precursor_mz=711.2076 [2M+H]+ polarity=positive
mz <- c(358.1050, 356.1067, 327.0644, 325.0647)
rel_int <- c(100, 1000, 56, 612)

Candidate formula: C18H17N3O3S
Precursor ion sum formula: C36H35N6O6S2+
Instrument: Bruker timsTOF Pro 2
CE: 40 eV
CCS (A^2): 247.5
